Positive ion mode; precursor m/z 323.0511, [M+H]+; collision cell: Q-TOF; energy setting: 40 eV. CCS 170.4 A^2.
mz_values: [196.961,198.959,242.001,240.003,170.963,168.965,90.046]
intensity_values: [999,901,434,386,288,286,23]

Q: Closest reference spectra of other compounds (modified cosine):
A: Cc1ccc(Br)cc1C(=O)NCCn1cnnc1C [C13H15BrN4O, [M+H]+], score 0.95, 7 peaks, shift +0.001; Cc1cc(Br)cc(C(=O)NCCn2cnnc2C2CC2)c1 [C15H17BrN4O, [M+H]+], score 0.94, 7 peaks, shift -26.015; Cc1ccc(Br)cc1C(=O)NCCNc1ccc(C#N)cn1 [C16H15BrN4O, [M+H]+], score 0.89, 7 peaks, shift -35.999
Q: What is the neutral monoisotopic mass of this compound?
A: 322.0429
Q: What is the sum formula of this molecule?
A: C13H15BrN4O
Q: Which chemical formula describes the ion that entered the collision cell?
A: C13H16BrN4O+
Q: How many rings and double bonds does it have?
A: 8
Q: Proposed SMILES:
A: Cc1cc(Br)cc(C(=O)NCCn2cnnc2C)c1
Q: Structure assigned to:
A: 3-bromo-5-methyl-N-[2-(3-methyl-4H-1,2,4-triazol-4-yl)ethyl]benzamide
